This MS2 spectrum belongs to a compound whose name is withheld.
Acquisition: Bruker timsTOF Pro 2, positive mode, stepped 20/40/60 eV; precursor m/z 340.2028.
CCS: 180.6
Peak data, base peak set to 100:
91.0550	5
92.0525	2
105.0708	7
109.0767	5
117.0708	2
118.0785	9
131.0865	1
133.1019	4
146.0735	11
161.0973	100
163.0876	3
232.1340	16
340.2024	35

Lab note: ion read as [M+H]+, so M = 340.2028 - 1.0073 = 339.1955 Da.
Note: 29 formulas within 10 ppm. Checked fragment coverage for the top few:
C17H26FN3O3 -0.9 ppm, 99%
C20H25N3O2 +2.5 ppm, 99%
C17H29N3O2S -7.4 ppm, 99%
Tied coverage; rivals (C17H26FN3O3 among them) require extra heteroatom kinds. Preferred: C20H25N3O2, +2.5 ppm, RDBE 10.
Subformula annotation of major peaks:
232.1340 C14H18NO2+, loss of C6H8N2
163.0876 C9H11N2O+, loss of C11H15NO
161.0973 C11H13O+, loss of C9H13N3O
133.1019 C10H13+, loss of C10H13N3O2
118.0785 C9H10+, loss of C11H16N3O2
109.0767 C6H9N2+, loss of C14H17NO2
Portions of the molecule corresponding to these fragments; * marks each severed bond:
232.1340 *C(=O)CCNC(=O)c1ccc(C(C)(C)C)cc1
163.0876 *CCC(=O)NCc1ccncc1
161.0973 *C(=O)c1ccc(C(C)(C)C)cc1
133.1019 *c1ccc(C(C)(C)C)cc1
Here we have 3-[(4-tert-butylphenyl)formamido]-N-[(pyridin-4-yl)methyl]propanamide, C20H25N3O2, whose SMILES is CC(C)(C)c1ccc(C(=O)NCCC(=O)NCc2ccncc2)cc1.
